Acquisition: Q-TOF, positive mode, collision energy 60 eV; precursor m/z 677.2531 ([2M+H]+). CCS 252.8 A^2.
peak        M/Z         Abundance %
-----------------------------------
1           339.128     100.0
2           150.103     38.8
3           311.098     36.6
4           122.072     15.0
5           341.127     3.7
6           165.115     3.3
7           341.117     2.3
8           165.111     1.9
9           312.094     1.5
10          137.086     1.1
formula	C15H19FN4O2S
groups	sulfonamide; benzene ring; aryl fluoride
smiles	Cc1cccc(F)c1S(=O)(=O)NCc1nnc(C2CCC2)n1C
